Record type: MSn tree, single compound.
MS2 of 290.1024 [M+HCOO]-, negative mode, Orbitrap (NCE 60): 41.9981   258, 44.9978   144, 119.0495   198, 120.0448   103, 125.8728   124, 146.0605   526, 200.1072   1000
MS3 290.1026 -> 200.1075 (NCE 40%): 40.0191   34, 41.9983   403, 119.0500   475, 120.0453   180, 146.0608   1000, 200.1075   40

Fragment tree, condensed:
C15H16NO5- -(C2H2O4)-> C13H14NO-
1. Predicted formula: C14H15NO3
2. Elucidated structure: O=C(O)c1cccc(C(=O)NC2CC=CCC2)c1
3. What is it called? 3-[(cyclohex-3-en-1-yl)carbamoyl]benzoic acid
